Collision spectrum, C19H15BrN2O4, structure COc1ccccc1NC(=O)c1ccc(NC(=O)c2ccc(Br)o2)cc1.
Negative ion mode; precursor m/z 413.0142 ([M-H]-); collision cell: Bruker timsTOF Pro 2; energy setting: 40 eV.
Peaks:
78.919 999
118.030 28
134.024 207
235.053 24
241.097 49
252.054 182
267.078 130
Collision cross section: 199.8
